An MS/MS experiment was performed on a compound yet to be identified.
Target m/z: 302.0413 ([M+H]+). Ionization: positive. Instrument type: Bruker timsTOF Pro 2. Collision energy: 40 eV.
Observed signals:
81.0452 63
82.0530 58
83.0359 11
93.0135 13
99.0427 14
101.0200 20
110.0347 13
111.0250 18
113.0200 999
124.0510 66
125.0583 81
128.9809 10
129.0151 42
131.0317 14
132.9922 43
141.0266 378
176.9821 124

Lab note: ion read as [M+H]+, so M = 302.0413 - 1.0073 = 301.0340 Da.
Considering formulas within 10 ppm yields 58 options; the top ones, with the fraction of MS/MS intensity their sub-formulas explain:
C11H9F2N3O3S +2.5 ppm, 100%
C7H8F4N5O2P -3.8 ppm, 100%
C6H10ClF2N7OS +5.3 ppm, 100%
Both C11H9F2N3O3S and C7H8F4N5O2P annotate the same product ions, yet the formula is C11H9F2N3O3S (+2.5 ppm, RDBE 8).
Fragment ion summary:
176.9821 C6H3F2O2S+, loss of C5H7N3O
124.0510 C5H6N3O+, loss of C6H4F2O2S
113.0200 C6H3F2+, loss of C5H7N3O3S
82.0530 C4H6N2+, loss of C7H4F2NO3S
81.0452 C4H5N2+, loss of C7H5F2NO3S
Structural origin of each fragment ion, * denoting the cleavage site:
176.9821 *S(=O)(=O)c1cccc(F)c1F
124.0510 *Nc1nnc(C2CC2)o1
113.0200 *c1cccc(F)c1F
Everything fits N-(5-cyclopropyl-1,3,4-oxadiazol-2-yl)-2,3-difluorobenzene-1-sulfonamide, C11H9F2N3O3S, SMILES O=S(=O)(Nc1nnc(C2CC2)o1)c1cccc(F)c1F.
